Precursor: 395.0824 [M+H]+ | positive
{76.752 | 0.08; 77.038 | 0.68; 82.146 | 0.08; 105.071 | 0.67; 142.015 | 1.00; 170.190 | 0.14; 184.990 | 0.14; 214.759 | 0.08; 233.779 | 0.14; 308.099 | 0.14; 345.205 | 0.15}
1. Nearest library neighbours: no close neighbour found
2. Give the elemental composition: C18H19ClN2O4S
3. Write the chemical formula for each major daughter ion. 105.071 C8H9+, 77.038 C6H5+
4. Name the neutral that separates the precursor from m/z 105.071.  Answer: C10H11ClN2O4S
5. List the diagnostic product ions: 77.038 = phenyl
6. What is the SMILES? CC1Oc2ccccc2C1NC(=O)NCc1ccc(S(C)(=O)=O)c(Cl)c1
7. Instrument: Bruker timsTOF Pro 2
8. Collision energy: 60 eV
9. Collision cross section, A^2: 180.1
